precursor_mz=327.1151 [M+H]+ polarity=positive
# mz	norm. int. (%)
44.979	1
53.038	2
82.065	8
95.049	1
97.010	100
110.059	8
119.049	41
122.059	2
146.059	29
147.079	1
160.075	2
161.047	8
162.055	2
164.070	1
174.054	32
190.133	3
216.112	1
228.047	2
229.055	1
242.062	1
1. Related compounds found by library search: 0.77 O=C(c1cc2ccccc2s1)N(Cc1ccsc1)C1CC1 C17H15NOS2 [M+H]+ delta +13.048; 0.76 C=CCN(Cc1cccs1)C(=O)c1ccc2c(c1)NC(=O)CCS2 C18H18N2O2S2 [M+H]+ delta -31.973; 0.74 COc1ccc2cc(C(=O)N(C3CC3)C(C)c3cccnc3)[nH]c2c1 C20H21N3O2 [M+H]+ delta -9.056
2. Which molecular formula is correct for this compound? C18H18N2O2S
3. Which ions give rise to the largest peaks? 174.054 C10H8NO2+; 161.047 C9H7NO2+; 146.059 C9H8NO+; 97.010 C5H5S+; 82.065 C5H8N+
4. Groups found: amide; methoxy; benzene ring; indole; thiophene
5. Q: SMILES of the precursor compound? COc1ccc2cc(C(=O)N(Cc3ccsc3)C3CC3)[nH]c2c1
6. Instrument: Orbitrap ID-X
7. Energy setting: NCE 60
